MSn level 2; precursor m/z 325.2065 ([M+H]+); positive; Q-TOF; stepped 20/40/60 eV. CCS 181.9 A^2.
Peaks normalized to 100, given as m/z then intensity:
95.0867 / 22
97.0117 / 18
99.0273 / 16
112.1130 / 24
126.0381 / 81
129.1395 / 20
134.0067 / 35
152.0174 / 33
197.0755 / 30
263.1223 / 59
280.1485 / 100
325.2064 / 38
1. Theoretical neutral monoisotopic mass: 324.1984
2. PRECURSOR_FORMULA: C16H29N4OS+
3. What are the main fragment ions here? 280.1485 C14H22N3OS+; 263.1223 C14H19N2OS+; 152.0174 C7H6NOS+; 134.0067 C7H4NS+; 126.0381 C6H8NS+
4. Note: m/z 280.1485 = C14H22N3OS+
5. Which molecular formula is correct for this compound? C16H28N4OS
6. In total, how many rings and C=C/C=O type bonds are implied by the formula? 5
7. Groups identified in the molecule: primary amine, tertiary amine, urea, thiophene
8. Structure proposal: N(C)(C)C(CNC(=O)NCC1(N)CCCCC1)c1cccs1
